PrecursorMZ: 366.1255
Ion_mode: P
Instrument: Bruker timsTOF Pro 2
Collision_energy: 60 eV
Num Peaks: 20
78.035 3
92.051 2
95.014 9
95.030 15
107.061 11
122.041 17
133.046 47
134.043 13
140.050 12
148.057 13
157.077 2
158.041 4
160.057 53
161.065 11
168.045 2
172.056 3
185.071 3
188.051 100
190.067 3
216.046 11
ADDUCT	[M+H]+
NEUTRAL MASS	365.1176
FORMULA	C20H16FN3O3
GROUPS	amide; benzene ring; pyridine; aryl fluoride
SMILES	c1(F)cccc(-n2cc(C(=O)Nc3ccc(NC(C)=O)cc3)ccc2=O)c1
